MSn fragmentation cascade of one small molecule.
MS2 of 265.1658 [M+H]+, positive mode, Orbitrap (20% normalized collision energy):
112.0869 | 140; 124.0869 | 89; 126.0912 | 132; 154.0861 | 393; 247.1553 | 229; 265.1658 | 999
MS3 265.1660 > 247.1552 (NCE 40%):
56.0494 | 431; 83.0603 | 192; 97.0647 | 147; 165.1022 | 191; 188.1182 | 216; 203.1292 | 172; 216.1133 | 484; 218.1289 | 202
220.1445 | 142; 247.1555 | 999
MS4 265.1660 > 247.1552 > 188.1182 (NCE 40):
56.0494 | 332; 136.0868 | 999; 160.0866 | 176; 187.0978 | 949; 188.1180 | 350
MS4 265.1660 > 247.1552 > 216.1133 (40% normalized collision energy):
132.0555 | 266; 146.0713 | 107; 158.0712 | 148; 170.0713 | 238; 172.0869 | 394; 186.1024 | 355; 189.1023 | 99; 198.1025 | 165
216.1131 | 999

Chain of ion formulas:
C13H21N4O2+ -(H2O)-> C13H19N4O+ -(C2H5NO)-> C11H14N3+
C13H21N4O2+ -(H2O)-> C13H19N4O+ -(CH5N)-> C12H14N3O+
{"formula": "C13H20N4O2", "smiles": "Cc1c(NC(=O)C23CNCC2CCOC3)cnn1C", "name": "rac-(3aR,7aR)-N-(1,5-dimethyl-1H-pyrazol-4-yl)-octahydropyrano[3,4-c]pyrrole-3a-carboxamide"}
